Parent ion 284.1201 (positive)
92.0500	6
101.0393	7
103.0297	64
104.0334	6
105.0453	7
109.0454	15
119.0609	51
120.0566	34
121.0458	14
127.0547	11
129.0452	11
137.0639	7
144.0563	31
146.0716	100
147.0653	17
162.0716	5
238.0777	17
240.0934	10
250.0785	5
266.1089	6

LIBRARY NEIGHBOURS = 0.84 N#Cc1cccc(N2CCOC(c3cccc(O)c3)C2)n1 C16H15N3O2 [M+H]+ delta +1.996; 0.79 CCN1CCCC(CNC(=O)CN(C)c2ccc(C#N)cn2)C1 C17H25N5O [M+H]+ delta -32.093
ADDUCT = [M+H]+
FORMULA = C16H14FN3O
DIAGNOSTIC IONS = 109.0454 = fluorobenzyl
GROUPS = nitrile; benzene ring; pyridine; morpholine; aryl fluoride
SMILES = N#Cc1ccc(N2CCOC(c3ccc(F)cc3)C2)nc1
INSTRUMENT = Bruker timsTOF Pro 2
COLLISION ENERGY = 40 eV
CCS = 170.5
